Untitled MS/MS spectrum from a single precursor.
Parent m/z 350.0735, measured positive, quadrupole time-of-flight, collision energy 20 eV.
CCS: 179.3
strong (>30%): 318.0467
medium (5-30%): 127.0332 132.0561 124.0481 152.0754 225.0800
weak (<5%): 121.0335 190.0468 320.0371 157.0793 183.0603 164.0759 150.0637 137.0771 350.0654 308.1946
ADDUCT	[M+H]+
NEUTRAL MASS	349.0654
PRECURSOR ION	C13H20NO6S2+
FRAGMENTS	318.0467 C12H16NO5S2+; 121.0335 C4H9O2S+
NEUTRAL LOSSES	CH4O (methanol) to 318.0467
FORMULA	C13H19NO6S2
RDBE	5
GROUPS	ester, sulfone, methoxy, sulfonamide, benzene ring
SMILES	COC(=O)c1ccc(C)c(S(=O)(=O)NCCCS(C)(=O)=O)c1
